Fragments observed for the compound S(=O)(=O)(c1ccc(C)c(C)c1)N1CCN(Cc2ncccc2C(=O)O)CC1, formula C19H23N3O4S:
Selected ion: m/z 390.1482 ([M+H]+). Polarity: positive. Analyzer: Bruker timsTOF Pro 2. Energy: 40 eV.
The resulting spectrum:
85.0771=1000 "C4H9N2+", 93.0581=548 "C6H7N+", 97.0771=216 "C5H9N2+", 136.0406=336 "C7H6NO2+", 137.0481=906 "C7H7NO2+", 161.0718=180 "C9H9N2O+", 165.0669=332 "C8H9N2O2+", 179.0824=508 "C9H11N2O2+", 191.0822=364 "C10H11N2O2+", 206.0930=264 "C10H12N3O2+", 267.1171=864 "C13H19N2O2S+", 390.1491=507 "C19H24N3O4S+"
Ion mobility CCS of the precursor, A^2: 196.4
